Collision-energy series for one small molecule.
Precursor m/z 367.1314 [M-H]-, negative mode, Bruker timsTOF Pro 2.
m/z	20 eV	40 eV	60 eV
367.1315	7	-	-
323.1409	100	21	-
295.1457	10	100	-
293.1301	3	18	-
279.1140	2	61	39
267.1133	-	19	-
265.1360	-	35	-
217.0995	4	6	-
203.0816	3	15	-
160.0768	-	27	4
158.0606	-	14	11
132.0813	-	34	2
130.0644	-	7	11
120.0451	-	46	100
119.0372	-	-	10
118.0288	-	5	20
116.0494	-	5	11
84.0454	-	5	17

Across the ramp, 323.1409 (C19H19N2O3-) is the base peak at the low end and 120.0451 (C7H6NO-) at the high end.
Anyone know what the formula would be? C20H20N2O5. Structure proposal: C(NC(=O)c1cccc(N2CCCC2=O)c1)c1ccc(OC)c(C(=O)O)c1. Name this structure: 2-methoxy-5-({[3-(2-oxopyrrolidin-1-yl)phenyl]formamido}methyl)benzoic acid.
